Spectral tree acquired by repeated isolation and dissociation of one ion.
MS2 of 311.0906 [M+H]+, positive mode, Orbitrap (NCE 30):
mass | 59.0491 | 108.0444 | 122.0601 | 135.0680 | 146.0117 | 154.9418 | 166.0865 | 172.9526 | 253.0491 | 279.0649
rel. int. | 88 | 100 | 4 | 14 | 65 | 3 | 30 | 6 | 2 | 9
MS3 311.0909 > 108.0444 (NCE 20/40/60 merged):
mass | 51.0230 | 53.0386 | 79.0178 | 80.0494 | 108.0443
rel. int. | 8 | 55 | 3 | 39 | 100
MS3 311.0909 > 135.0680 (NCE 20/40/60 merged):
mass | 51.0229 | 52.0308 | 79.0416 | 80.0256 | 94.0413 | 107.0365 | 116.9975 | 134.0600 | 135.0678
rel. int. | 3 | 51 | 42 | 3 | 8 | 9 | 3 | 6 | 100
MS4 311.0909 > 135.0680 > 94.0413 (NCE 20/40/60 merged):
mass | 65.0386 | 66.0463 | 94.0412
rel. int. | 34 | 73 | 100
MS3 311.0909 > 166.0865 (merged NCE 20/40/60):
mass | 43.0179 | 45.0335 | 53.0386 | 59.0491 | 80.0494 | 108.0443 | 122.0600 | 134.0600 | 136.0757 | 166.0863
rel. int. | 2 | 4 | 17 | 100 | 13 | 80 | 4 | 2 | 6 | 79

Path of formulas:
C13H16ClN4O3+ -(C7H10ClN3O2)-> C6H6NO+
C13H16ClN4O3+ -(C4H4ClN3O)-> C9H12NO2+
1. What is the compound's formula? C13H15ClN4O3
2. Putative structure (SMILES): COCCOc1ccc(CNc2cn[nH]c(=O)c2Cl)cn1
